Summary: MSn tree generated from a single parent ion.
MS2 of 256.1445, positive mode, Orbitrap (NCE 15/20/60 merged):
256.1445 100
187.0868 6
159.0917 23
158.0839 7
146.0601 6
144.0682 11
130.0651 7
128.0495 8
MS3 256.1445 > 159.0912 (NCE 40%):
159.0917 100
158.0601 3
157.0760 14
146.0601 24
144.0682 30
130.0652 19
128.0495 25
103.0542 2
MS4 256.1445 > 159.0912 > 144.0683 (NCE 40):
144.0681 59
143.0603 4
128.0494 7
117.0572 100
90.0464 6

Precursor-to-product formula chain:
C15H18N3O+ -(C5H7NO)-> C10H11N2+ -(CH3)-> C9H8N2+
- Ion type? [M+H]+
- Neutral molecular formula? C15H17N3O
- Deduced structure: CNc1cc(C(=O)N2CCCC2)c2ccccc2n1
